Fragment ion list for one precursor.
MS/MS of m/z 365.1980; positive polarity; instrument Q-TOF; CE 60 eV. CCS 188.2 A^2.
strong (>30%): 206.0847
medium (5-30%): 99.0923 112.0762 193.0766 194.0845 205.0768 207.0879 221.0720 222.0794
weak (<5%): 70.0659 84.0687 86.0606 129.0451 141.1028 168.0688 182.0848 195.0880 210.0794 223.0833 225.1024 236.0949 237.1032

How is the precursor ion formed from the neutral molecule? [M+H]+
What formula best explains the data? C21H24N4O2
Enter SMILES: COc1ccc(-n2c(CN3CCN(C(C)=O)CC3)nc3ccccc32)cc1
Give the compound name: 1-(4-{[1-(4-methoxyphenyl)-1H-1,3-benzodiazol-2-yl]methyl}piperazin-1-yl)ethan-1-one
